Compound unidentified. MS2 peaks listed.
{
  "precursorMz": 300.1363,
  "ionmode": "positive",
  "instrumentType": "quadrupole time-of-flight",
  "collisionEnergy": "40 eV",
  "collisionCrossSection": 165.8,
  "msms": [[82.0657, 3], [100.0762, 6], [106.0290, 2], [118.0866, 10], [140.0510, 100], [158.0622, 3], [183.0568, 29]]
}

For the [M+H]+ case the neutral comes to 300.1363 - 1.0073 = 299.1290 Da.
Formula: C13H18FN3O4, +3.0 ppm, RDBE 6 (one of 29 candidates at 10 ppm).
Major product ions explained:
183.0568 C8H8FN2O2+, loss of C5H11NO2
140.0510 C7H7FNO+, loss of C6H12N2O3
118.0866 C5H12NO2+, loss of C8H7FN2O2
100.0762 C5H10NO+, loss of C8H9FN2O3
Observed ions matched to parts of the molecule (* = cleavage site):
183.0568 *C(=O)NCc1nccc(OC)c1F
140.0510 *Cc1nccc(OC)c1F
118.0866 *N1CC(O)CC1CO
Candidate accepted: COc1ccnc(CNC(=O)N2CC(O)CC2CO)c1F, C13H18FN3O4.
